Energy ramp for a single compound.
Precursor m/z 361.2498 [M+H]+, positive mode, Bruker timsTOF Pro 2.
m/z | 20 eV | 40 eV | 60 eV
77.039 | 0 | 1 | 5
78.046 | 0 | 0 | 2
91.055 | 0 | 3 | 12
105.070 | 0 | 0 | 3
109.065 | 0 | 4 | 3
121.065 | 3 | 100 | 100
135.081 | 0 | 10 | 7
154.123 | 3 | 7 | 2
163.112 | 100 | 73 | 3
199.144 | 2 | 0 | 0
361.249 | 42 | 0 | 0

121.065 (C8H9O+) becomes the base peak at high energy, while 163.112 (C11H15O+) holds that role at low energy.
- Key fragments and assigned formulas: 163.112 C11H15O+, 135.081 C9H11O+, 121.065 C8H9O+, 91.055 C7H7+
- What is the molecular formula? C21H32N2O3
- Structure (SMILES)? COc1ccc(C(NC(=O)CN2CCOC3(CCCC3)C2)C(C)C)cc1
